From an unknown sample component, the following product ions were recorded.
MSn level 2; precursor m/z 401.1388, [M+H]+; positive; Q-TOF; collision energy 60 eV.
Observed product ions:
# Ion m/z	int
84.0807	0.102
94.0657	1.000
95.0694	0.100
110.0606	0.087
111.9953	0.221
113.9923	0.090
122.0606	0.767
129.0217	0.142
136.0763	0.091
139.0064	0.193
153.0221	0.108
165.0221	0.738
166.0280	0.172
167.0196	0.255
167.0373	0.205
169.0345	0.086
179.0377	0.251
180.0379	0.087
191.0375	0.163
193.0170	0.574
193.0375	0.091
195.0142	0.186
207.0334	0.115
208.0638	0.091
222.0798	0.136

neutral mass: 400.1302
precursor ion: C20H22ClN4O3+
fragments: 193.0170 C9H6ClN2O+, 167.0373 C8H8ClN2+, 165.0221 C8H6ClN2+, 122.0606 C7H8NO+, 94.0657 C6H8N+
formula: C20H21ClN4O3
rdbe: 12
groups: amide, methoxy, tertiary amine, benzene ring, pyridine, pyrimidine, aryl chloride
smiles: CCN(CC(=O)Nc1ccccc1OC)Cc1cc(=O)n2cc(Cl)ccc2n1
